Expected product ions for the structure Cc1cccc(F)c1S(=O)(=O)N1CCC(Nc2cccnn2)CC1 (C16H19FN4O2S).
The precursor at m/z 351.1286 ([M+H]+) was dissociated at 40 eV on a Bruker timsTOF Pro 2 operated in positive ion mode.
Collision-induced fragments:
mz,intensity,formula
351.1298,4,C16H20FN4O2S+
256.0806,13,C12H15FNO2S+
202.0338,17,C8H9FNO2S+
173.0076,100,C7H6FO2S+
137.0516,15,
125.0404,4,
109.0457,41,C7H6F+
96.0566,13,
83.0299,2,
82.0659,3,C5H8N+
